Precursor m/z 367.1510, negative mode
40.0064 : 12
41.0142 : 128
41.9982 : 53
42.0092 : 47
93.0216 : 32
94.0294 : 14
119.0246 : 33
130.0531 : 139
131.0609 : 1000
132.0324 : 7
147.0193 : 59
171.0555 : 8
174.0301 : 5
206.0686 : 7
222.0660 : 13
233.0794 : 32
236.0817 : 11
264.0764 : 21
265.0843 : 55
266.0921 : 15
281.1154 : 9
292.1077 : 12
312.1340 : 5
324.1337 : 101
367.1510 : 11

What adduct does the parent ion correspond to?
[M-H]-
Candidate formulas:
C15H24ClF3N4O (-2.2 ppm), C18H20N6O3 (-3.8 ppm), C17H28Cl2F2N2 (-4.0 ppm), C20H23F3O3 (-4.5 ppm); 42 CHNOPSFCl formulas within 5 ppm
Proposed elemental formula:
C18H20N6O3
Note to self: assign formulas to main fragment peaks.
265.0843 C13H9N6O-, 233.0794 C9H9N6O2-, 147.0193 C7H3N2O2-, 131.0609 C8H7N2-, 130.0531 C8H6N2-, 119.0246 C6H3N2O-, 41.9982 CNO-
Top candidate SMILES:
C(NC(=O)c1ccnc(OCCOC)c1)c1nnnn1-c1ccc(C)cc1
Instrument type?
Orbitrap ID-X, MSn scans merged into one pseudo-MS2
Collision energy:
stepped or merged NCE 20/30/40/60
